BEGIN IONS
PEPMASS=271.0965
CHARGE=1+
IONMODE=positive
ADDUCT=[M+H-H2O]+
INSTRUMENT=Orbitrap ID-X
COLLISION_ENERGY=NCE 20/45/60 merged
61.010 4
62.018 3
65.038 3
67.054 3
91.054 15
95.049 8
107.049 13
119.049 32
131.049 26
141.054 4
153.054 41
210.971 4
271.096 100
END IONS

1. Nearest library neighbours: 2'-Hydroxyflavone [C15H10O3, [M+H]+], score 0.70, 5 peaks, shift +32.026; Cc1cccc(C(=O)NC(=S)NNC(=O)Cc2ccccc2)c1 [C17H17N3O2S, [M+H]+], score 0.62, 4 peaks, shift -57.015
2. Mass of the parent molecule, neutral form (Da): 288.0998
3. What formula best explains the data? C16H16O5
4. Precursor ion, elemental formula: C16H15O4+
5. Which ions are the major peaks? 153.054 C8H9O3+; 141.054 C7H9O3+; 131.049 C9H7O+; 119.049 C8H7O+; 107.049 C7H7O+; 95.049 C6H7O+; 91.054 C7H7+; 67.054 C5H7+
6. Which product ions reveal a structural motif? 107.049 = hydroxybenzyl, 91.054 = benzyl/tropylium
7. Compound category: Phenylpropanoids and polyketides > Linear 1,3-diarylpropanoids
8. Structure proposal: COc1cc(O)cc(O)c1CCC(=O)c1ccc(O)cc1
9. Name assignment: Loureirin D
10. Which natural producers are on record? Dracaena cochinchinensis
